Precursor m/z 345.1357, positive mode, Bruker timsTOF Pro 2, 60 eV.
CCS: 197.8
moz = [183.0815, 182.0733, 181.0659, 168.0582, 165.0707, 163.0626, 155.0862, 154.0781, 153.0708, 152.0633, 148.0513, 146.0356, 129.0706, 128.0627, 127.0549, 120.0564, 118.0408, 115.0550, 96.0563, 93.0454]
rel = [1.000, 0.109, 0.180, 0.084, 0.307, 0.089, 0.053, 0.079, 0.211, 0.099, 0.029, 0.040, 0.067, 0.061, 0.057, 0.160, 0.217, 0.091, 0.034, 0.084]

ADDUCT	[M+H]+
FORMULA	C20H16N4O2
PRECURSOR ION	C20H17N4O2+
FRAGMENTS	183.0815 C13H11O+; 181.0659 C13H9O+; 165.0707 C13H9+; 163.0626 C7H7N4O+; 153.0708 C12H9+; 152.0633 C12H8+; 120.0564 C6H6N3+; 118.0408 C6H4N3+
RDBE	15
SMILES	C(=O)(NCc1ccc(-c2ccc(O)cc2)cc1)c1ccc2nncn2c1
